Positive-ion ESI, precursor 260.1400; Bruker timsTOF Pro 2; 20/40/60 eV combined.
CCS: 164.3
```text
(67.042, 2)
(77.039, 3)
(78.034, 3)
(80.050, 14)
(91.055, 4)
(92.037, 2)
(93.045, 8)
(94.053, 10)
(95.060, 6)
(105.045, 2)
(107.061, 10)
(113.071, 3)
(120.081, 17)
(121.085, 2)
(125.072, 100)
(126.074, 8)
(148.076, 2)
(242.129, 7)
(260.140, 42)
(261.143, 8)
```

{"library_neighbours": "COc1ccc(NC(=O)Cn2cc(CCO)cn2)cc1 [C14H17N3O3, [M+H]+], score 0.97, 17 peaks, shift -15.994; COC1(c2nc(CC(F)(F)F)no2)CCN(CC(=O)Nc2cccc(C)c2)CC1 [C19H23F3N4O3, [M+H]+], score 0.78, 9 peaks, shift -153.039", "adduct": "[M+H]+", "candidate_formulas": "C9H20F3N3S (-1.1 ppm), C6H19ClFN7O (+1.4 ppm), C14H17N3O2 (+2.5 ppm), C9H18ClN7 (+5.8 ppm), C7H14FN9O (+8.4 ppm); 12 CHNOPSFCl formulas within 10 ppm", "formula": "C14H17N3O2", "precursor_ion": "C14H18N3O2+", "diagnostic_ions": "77.039 = phenyl", "rdbe": "8", "smiles": "C(C(=O)Nc1cccc(C)c1)n1cc(CCO)cn1"}
